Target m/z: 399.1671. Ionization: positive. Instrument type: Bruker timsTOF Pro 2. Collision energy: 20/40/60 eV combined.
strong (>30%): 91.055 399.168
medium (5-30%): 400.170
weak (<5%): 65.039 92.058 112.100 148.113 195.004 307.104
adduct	[M+H]+
neutral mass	398.1588
formula	C18H24F2N4O2S
neutral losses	C7H8 (toluene) to 307.104
smiles	CC1CN(Cc2ccccc2)CCCN1S(=O)(=O)c1cnn(CC(F)F)c1
